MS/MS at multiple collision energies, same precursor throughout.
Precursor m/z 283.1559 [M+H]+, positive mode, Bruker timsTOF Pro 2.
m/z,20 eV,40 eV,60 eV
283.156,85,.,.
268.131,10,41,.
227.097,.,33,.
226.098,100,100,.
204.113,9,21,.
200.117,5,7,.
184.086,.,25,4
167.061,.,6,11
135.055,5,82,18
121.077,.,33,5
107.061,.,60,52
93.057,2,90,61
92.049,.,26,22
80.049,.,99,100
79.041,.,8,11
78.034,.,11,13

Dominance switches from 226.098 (C13H12N3O+) to 80.049 (C5H6N+) across the collision energy range.
Q: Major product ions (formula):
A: 268.131 C15H16N4O+; 226.098 C13H12N3O+; 204.113 C11H14N3O+; 184.086 C11H10N3+; 167.061 C11H7N2+; 135.055 C7H7N2O+; 121.077 C7H9N2+; 107.061 C6H7N2+
Q: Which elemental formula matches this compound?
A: C16H18N4O
Q: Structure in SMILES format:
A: C=CCNC(=O)c1ccc(N(C)Cc2ccncc2)nc1
Q: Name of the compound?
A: 6-{methyl[(pyridin-4-yl)methyl]amino}-N-(prop-2-en-1-yl)pyridine-3-carboxamide
